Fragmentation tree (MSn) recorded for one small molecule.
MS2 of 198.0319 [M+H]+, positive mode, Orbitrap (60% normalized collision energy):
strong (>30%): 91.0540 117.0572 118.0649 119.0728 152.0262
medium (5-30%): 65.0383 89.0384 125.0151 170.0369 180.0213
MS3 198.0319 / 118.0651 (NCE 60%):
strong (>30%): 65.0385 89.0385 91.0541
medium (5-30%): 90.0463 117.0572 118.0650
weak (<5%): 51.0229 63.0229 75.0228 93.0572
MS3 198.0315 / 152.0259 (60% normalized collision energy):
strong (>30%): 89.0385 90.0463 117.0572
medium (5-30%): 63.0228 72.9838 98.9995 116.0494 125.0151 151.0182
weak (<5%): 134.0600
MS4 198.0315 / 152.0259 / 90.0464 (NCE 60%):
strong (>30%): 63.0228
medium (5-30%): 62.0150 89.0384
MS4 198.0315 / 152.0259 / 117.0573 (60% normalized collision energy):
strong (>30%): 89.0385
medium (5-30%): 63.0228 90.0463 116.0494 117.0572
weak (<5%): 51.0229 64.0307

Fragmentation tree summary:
C9H9ClNO2+, minus CHClO2 gives C8H8N+
C9H9ClNO2+, minus CH2O2 gives C8H7ClN+, minus CHClN gives C7H6+
C9H9ClNO2+, minus CH2O2 gives C8H7ClN+, minus Cl gives C8H7N+
formula	C9H8ClNO2
smiles	O=C(O)c1cc2c(cc1Cl)NCC2
